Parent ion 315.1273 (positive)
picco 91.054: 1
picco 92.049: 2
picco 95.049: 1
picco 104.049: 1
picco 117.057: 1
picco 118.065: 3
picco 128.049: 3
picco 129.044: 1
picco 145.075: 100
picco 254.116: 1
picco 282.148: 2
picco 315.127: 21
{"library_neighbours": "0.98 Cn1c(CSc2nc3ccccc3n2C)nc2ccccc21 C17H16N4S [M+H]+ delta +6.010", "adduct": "[M+H]+", "neutral_mass": "314.1201", "candidate_formulas": "C16H18N4OS (-0.3 ppm), C14H20FN2O3P (+1.5 ppm), C9H15FN10S (+4.6 ppm), C14H25Cl2FO2 (-4.9 ppm); 23 CHNOPSFCl formulas within 5 ppm", "formula": "C16H18N4OS", "fragments": "145.075 C9H9N2+", "class": "Organoheterocyclic compounds > Benzimidazoles", "smiles": "CCCc1cc(=O)nc(SCc2nc3ccccc3n2C)[nH]1", "instrument": "Orbitrap ID-X", "collision_energy": "NCE 20/30/60 merged"}
